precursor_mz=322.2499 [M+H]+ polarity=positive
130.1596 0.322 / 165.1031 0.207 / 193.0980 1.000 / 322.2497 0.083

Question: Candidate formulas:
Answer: C11H31N9S (+1.0 ppm), C18H31N3O2 (+3.1 ppm), C15H35N3O2S (-7.4 ppm), C11H28FN9O (+7.9 ppm), C23H31N (-9.4 ppm); 10 CHNOPSFCl formulas within 10 ppm
Question: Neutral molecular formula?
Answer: C18H31N3O2
Question: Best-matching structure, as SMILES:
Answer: CC(C)CN(CC(C)C)C(=O)Cn1nc(C(C)(C)C)ccc1=O
Question: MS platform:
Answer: Bruker timsTOF Pro 2
Question: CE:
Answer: 20 eV
Question: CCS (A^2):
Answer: 180.2
